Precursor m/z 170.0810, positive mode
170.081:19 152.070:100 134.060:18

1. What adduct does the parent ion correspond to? [M+H]+
2. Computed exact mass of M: 169.0739
3. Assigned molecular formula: C8H11NO3
4. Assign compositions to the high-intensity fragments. 152.070 C8H10NO2+, 134.060 C8H8NO+
5. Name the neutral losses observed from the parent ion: H2O (water) to 152.070; H4O2 (two waters) to 134.060
6. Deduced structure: Cc1ncc(CO)c(CO)c1O
7. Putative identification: pyridoxine
8. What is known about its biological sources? Homo sapiens, Escherichia coli
9. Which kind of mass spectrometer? Orbitrap ID-X
10. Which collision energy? 20% (normalized)
